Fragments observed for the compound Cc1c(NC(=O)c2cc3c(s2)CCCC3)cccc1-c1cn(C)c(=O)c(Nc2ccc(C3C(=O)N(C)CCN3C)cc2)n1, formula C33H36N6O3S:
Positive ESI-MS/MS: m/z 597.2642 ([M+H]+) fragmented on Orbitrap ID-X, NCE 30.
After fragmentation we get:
LOW ABUNDANCE at m/z 99.092.
LESS ABUNDANT at m/z 165.037.
ABUNDANT at m/z 127.086.
